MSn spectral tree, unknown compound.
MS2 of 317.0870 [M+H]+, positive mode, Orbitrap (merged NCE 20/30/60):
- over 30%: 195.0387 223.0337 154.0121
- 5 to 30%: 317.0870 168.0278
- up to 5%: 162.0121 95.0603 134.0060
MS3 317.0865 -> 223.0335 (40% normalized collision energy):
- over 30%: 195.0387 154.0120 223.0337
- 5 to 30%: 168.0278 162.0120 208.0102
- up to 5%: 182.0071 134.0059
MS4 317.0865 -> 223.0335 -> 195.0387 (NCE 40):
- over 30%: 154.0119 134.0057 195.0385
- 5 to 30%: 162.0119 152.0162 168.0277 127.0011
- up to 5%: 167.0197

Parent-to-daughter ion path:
C15H14FN4OS+ -(C5H6N2)-> C10H8FN2OS+ -(CO)-> C9H8FN2S+
Elemental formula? C15H13FN4OS
Compound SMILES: CN(CC(=O)Nc1cccnc1)c1nc2c(F)cccc2s1
